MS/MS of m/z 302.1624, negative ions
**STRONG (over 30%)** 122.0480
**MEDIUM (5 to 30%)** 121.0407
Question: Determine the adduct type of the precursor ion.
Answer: [M-H]-
Question: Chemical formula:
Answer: C15H21N5O2
Question: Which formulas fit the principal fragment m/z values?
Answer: 121.0407 C6H5N2O-
Question: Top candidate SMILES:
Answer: COc1ccc(NC(=O)NCc2c(C)nn(C)c2C)c(C)n1
Question: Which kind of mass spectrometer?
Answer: Bruker timsTOF Pro 2
Question: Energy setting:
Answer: 60 eV
Question: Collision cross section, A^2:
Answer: 181.6
